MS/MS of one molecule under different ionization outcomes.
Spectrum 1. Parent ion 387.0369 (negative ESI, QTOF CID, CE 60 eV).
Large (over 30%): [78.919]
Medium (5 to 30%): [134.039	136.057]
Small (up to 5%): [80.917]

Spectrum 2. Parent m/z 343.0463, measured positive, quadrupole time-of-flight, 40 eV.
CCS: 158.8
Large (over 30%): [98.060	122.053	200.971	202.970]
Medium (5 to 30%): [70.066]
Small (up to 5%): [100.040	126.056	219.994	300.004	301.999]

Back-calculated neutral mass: 342.0387 from 387.0369 as [M+HCOO]-; 342.0390 from 343.0463 as [M+H]+.
Q: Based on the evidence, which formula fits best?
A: C14H16BrFN2O2
Q: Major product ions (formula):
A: from the [M+H]+ precursor, 200.971 C8H7BrF+, 122.053 C8H7F+, 100.040 C4H6NO2+, 98.060 C5H8NO+, 70.066 C4H8N+
Q: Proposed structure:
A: c1(F)ccc(CCNC(=O)C2CC(=O)N(C)C2)cc1Br
